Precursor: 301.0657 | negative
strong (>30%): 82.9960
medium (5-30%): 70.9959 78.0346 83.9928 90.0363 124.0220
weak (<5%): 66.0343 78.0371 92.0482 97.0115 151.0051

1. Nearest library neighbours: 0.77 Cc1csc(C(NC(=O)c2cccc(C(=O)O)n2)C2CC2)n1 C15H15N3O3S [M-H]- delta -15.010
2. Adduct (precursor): [M-H]-
3. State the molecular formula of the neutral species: C15H14N2O3S
4. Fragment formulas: 124.0220 C6H6NS-; 83.9928 C3H2NS-
5. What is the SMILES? O=C(O)c1cccc(CNC(=O)c2csc(C3CC3)n2)c1
6. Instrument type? Bruker timsTOF Pro 2
7. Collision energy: 60 eV
8. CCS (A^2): 179.7
